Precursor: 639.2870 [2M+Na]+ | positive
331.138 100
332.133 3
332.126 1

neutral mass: 308.1485
formula: C14H20N4O4
fragments: 331.138 C14H20N4NaO4+
rdbe: 7
instrument: Bruker timsTOF Pro 2
collision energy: 20 eV
ccs: 246.2
